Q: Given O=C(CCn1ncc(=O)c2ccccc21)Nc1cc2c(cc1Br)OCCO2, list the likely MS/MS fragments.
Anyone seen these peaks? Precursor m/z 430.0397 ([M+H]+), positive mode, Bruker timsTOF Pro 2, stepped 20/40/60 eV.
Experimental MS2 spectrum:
92.0494:11 121.0524:9[C7H7NO+] 132.0448:44[C8H6NO+] 147.0558:93[C8H7N2O+] 149.0475:19[C8H7NO2+] 159.0558:70[C9H7N2O+] 163.0632:13[C9H9NO2+] 201.0663:63[C11H9N2O2+] 205.0733:22[C11H11NO3+] 227.9657:98[C8H7BrNO2+] 241.9821:10[C9H9BrNO2+] 283.9913:28[C11H11BrNO3+] 430.0402:100[C19H17BrN3O4+]
Ion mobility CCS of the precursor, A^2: 189.1
